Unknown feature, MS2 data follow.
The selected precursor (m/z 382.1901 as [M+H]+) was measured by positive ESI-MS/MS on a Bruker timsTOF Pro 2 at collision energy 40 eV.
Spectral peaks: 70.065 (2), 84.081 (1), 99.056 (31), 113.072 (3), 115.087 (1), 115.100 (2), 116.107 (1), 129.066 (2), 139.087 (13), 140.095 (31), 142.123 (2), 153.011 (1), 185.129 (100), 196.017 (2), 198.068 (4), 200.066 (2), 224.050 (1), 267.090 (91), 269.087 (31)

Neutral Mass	381.1819
Precursor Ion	C19H29ClN3O3+
Fragments	267.090 C13H16ClN2O2+, 185.129 C9H17N2O2+, 140.095 C7H12N2O+, 139.087 C7H11N2O+, 99.056 C4H7N2O+
Diagnostic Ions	70.065 = pyrrolinium (proline/pyrrolidine immonium)
Formula	C19H28ClN3O3
Rdbe	7
Groups	tertiary amine; urea; benzene ring; morpholine; pyrrolidine; aryl chloride
Smiles	CC1(C)CN(CCNC(=O)N2CCC(Oc3ccccc3Cl)C2)CCO1
